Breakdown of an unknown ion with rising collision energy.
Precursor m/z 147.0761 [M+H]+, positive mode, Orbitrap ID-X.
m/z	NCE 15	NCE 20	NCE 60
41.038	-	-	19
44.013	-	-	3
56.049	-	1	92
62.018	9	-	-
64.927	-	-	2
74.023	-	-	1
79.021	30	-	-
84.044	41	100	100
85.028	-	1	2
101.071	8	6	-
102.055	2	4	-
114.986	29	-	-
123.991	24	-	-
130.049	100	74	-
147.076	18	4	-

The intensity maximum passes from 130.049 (C5H8NO3+) at low energy to 84.044 (C4H6NO+) at high energy.
FRAGMENTS	130.049 C5H8NO3+; 84.044 C4H6NO+; 56.049 C3H6N+; 41.038 C3H5+
FORMULA	C5H10N2O3
CLASS	Carboxylic acids and derivatives / Amino acids, peptides, and analogues
SMILES	NC(=O)CCC(N)C(=O)O
NAME	glutamine
REPORTED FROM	Caenorhabditis elegans, Homo sapiens, Solanum lycopersicum, Rheum rhabarbarum, among others
